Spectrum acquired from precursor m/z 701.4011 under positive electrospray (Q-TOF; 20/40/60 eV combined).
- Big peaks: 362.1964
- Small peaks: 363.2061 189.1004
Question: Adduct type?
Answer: [2M+Na]+
Question: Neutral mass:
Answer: 339.2059
Question: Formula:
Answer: C19H25N5O
Question: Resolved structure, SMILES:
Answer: n1nc(C(=O)N(Cc2ccccc2)C2CC2)c(C)n1C1CCNCC1
Question: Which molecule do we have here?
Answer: N-benzyl-N-cyclopropyl-5-methyl-1-(piperidin-4-yl)-1H-1,2,3-triazole-4-carboxamide
